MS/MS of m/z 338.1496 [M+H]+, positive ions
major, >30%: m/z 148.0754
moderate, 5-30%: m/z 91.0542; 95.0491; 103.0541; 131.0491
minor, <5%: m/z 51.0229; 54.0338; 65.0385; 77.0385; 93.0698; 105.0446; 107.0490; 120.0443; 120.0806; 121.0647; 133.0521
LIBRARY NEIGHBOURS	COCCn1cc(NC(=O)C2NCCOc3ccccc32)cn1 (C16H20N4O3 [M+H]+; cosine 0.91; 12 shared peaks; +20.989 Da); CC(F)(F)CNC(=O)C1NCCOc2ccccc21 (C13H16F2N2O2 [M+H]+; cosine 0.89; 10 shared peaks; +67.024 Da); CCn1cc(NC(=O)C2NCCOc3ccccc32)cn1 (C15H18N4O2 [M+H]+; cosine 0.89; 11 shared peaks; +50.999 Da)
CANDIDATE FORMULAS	C16H23ClF3NO (+0.9 ppm), C19H19N3O3 (-0.9 ppm), C14H20ClN7O (+1.6 ppm), C13H20N7O2P (+2.1 ppm), C12H19N9OS (-3.0 ppm); 23 CHNOPSFCl formulas within 5 ppm
FORMULA	C19H19N3O3
SMILES	COc1cc(-c2noc(C3NCCOc4ccccc43)n2)ccc1C
INSTRUMENT	Orbitrap ID-X, MSn scans merged into one pseudo-MS2
COLLISION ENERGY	NCE 15/20/40/60 merged
